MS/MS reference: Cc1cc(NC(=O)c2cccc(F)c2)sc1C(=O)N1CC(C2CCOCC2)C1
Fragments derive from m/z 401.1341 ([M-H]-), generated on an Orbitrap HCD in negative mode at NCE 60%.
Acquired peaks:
41.9981 100 CNO-
95.0297 2 C6H4F-
110.0065 2 C5H4NS-
133.0402 2
138.0013 2 C6H4NOS-
165.0121 3 C7H5N2OS-
232.0232 3
246.0387 6
289.0449 8 C14H10FN2O2S-
